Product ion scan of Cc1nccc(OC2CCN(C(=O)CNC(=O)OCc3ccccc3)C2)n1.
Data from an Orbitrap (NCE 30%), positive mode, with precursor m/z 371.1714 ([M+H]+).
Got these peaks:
DOMINANT | 91.0538 [C7H7+], 70.0647 [C4H8N+]
INTERMEDIATE | 111.0548 [C5H7N2O+], 201.1022 [C12H13N2O+], 120.0804 [C8H10N+], 217.1338 [C13H17N2O+], 180.1130 [C9H14N3O+]
MINOR | 327.1823 [C18H23N4O2+], 160.1118
